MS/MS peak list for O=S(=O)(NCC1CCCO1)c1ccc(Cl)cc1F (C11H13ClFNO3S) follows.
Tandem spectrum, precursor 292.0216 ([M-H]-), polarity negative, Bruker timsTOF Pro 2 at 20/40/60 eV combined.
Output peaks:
> 30 %: [174.9614 292.0217]
5–30 %: [108.9857 110.9998 128.9897 189.9735]
≤ 5 %: [144.0042 208.0539 209.0546]
